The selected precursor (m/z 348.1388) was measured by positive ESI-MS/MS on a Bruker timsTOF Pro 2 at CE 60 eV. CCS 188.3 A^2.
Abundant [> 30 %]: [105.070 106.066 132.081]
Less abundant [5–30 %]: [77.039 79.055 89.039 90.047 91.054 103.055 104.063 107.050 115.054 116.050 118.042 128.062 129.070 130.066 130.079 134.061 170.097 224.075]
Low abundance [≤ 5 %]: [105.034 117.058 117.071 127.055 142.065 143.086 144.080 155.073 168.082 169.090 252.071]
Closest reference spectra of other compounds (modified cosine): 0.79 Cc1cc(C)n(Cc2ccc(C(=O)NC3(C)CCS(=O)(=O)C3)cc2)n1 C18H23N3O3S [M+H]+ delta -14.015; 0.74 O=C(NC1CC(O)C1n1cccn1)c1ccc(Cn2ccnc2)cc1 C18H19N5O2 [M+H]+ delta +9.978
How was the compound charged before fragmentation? [M+H]+
Formula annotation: C17H21N3O3S
Formula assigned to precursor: C17H22N3O3S+
Major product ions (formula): 132.081 C9H10N+; 106.066 C7H8N+; 90.047 C7H6+
Anyone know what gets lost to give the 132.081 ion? C8H12N2O3S
What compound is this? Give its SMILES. Cc1cc(C)n(Cc2ccc(C(=O)NC3CCS(=O)(=O)C3)cc2)n1
